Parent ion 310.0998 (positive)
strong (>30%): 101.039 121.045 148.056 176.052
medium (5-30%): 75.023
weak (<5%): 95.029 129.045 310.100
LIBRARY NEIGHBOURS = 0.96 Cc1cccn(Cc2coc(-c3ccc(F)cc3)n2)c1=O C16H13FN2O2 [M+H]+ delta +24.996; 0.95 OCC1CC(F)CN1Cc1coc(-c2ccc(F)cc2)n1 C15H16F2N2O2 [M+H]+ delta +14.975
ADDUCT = [M+H]+
NEUTRAL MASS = 309.0914
CANDIDATE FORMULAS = C17H12FN3O2 (+3.8 ppm), C13H18ClF2NO3 (-5.8 ppm), C8H18ClF2N3O5 (+7.2 ppm); 50 CHNOPSFCl formulas within 10 ppm
FORMULA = C17H12FN3O2
FRAGMENTS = 176.052 C10H7FNO+; 148.056 C9H7FN+; 129.045 C8H5N2+; 75.023 C6H3+
SMILES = Cc1ccn(Cc2coc(-c3cccc(F)c3)n2)c(=O)c1C#N
INSTRUMENT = Bruker timsTOF Pro 2
COLLISION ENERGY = 20/40/60 eV combined
CCS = 171.3
